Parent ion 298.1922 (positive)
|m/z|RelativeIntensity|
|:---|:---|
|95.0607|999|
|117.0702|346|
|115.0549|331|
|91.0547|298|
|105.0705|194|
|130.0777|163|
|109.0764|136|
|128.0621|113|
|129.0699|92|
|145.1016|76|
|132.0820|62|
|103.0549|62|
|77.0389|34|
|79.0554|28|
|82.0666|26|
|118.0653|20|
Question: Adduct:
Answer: [M+H]+
Question: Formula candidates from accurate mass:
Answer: C10H25ClFN7 (+1.8 ppm), C18H23N3O (+2.7 ppm), C8H24FN9S (-3.4 ppm), C11H20FN9 (+7.9 ppm); 14 CHNOPSFCl formulas within 10 ppm
Question: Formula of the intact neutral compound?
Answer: C18H23N3O
Question: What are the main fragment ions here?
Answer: 117.0702 C9H9+, 115.0549 C9H7+, 105.0705 C8H9+, 95.0607 C5H7N2+, 91.0547 C7H7+
Question: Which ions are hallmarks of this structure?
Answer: 91.0547 = benzyl/tropylium
Question: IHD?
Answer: 9
Question: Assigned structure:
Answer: Cn1cc(CCC(=O)N2CCc3ccccc3C2CC)cn1
Question: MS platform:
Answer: Bruker timsTOF Pro 2
Question: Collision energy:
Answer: 60 eV
Question: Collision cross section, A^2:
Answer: 175.3
